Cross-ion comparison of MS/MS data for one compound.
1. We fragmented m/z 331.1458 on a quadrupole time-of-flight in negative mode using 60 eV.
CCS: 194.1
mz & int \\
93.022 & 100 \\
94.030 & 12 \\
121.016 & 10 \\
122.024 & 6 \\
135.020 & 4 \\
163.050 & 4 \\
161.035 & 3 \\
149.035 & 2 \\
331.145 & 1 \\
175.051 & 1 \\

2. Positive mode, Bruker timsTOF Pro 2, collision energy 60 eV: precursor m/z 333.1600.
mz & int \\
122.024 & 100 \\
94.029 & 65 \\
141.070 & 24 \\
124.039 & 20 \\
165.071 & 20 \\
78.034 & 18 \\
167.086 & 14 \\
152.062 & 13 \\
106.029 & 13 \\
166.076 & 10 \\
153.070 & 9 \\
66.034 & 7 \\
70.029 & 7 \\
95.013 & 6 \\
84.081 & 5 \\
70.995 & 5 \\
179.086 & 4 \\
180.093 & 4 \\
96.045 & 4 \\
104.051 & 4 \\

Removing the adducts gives 332.1531 from 331.1458 as [M-H]-; 332.1527 from 333.1600 as [M+H]+.
Q: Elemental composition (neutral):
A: C21H20N2O2
Q: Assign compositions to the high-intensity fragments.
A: from the [M-H]- precursor, 135.020 C6H3N2O2-, 122.024 C6H4NO2-, 121.016 C6H3NO2-, 94.030 C5H4NO-, 93.022 C5H3NO-
Q: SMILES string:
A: O=C(c1ccc(O)nc1)N1CCC(c2cccc3ccccc23)CC1
Q: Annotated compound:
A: 5-[4-(naphthalen-1-yl)piperidine-1-carbonyl]pyridin-2-ol
